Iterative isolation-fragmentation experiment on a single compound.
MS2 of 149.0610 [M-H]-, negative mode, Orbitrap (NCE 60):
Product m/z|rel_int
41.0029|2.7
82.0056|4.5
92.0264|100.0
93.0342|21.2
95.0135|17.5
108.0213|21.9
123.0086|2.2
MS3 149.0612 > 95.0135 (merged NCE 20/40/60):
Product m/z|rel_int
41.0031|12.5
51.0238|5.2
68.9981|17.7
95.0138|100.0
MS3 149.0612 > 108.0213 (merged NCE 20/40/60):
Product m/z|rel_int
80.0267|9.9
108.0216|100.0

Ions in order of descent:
C9H9O2- -(C4H6)-> C5H3O2-
C9H9O2- -(C3H5)-> C6H4O2-
Formula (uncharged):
C9H10O2
Structure, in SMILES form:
CCC(=O)c1ccc(O)cc1
So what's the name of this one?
4'-Hydroxypropiophenone
